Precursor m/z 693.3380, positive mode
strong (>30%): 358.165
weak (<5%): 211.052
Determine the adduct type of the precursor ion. [2M+Na]+. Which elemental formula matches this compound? C19H21N5O. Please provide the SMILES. Cn1cc(C(=O)Nc2nc3ccccc3n2CC2CC2)c(C2CC2)n1. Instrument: Bruker timsTOF Pro 2. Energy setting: 60 eV. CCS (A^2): 267.9.
